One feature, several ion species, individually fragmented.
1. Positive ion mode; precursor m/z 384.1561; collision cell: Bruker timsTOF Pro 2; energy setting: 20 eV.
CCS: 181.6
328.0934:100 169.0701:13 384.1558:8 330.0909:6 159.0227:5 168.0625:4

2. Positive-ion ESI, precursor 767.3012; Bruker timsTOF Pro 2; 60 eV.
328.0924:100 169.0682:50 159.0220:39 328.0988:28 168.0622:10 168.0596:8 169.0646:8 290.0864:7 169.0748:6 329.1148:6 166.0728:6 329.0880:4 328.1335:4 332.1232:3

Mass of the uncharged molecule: 383.1488 from 384.1561 as [M+H]+, 383.1470 from 767.3012 as [2M+H]+.
1. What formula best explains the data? C18H23F2N3O2S
2. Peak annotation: from the [2M+H]+ precursor, 328.0924 C14H16F2N3O2S+, 159.0220 C5H7N2O2S+
3. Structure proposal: Cc1nn(C(C)(C)C)c(C)c1S(=O)(=O)N1CCCc2ccc(F)c(F)c21
